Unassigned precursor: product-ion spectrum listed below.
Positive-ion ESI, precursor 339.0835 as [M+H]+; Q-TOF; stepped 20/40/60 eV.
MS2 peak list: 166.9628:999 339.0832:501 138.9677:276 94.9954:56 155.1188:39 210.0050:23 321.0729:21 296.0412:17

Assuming [M+H]+, what neutral mass results? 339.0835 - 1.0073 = 338.0762 Da.
Filtering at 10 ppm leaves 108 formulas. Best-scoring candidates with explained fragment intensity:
C13H18ClF2N2O2P -0.1 ppm, 74%
C11H15FN2O9 +0.2 ppm, 93%
C9H17F3N2O6S +0.8 ppm, 96%
C15H18N2O3S2 +1.0 ppm, 100%
C10H19ClN6OS2 +3.5 ppm, 29%
Formula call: C15H18N2O3S2 | +1.0 ppm | RDBE 8
Here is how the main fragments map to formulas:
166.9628 C7H3OS2+, loss of C8H16N2O2
155.1188 C8H15N2O+, loss of C7H4O2S2
138.9677 C6H3S2+, loss of C9H16N2O3
Annotated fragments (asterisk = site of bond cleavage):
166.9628 *C(=O)c1cc2sccc2s1
138.9677 *c1cc2sccc2s1
So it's O=C(O)CCCN1CCN(C(=O)c2cc3sccc3s2)CC1, which fits C15H18N2O3S2.
